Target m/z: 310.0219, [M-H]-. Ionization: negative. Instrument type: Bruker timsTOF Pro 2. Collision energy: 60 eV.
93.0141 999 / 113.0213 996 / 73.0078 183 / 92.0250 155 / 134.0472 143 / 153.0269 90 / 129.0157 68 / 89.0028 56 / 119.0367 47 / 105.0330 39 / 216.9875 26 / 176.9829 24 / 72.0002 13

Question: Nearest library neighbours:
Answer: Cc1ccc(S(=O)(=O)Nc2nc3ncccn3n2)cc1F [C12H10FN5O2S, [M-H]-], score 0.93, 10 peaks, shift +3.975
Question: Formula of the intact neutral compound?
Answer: C11H7F2N5O2S
Question: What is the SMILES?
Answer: O=S(=O)(Nc1nc2ncccn2n1)c1cc(F)cc(F)c1
